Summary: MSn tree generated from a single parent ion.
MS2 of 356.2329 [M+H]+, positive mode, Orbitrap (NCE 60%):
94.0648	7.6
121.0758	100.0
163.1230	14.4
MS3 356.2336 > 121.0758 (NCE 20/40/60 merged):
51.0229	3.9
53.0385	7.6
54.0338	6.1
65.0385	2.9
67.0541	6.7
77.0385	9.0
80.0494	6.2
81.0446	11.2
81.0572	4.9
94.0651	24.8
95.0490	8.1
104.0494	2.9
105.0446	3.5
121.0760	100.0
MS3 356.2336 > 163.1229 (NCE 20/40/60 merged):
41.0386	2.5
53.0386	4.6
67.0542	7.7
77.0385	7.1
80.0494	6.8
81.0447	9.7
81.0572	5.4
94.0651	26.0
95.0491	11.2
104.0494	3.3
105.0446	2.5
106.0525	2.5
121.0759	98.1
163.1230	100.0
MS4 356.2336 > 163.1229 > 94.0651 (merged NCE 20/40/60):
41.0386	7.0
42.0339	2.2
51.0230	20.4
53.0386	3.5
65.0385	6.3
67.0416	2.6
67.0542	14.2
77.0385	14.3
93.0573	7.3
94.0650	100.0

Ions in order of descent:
C21H30N3O2+ -(C14H21NO2)-> C7H9N2+
C21H30N3O2+ -(C11H15NO2)-> C10H15N2+ -(C4H7N)-> C6H8N+
What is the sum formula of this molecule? C21H29N3O2
Structural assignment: CC(C)Oc1cccc(CC(=O)NC2CCCc3cn(C(C)C)nc32)c1
